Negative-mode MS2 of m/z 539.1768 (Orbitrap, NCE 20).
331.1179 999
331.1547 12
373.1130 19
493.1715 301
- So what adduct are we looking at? [M+HCOO]-
- So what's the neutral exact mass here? 494.1788
- Elemental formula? C24H30O11
- Which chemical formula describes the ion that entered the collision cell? C25H31O13-
- So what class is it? Lipids and lipid-like molecules / Prenol lipids
- Functional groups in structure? ester; ketone; phenol; alcohol; glycoside; benzene ring
- Proposed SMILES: CC1C(=O)CC2C(C(=O)OCCc3ccc(O)cc3)=COC(OC3OC(CO)C(O)C(O)C3O)C12
- Identify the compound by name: Syringopicroside
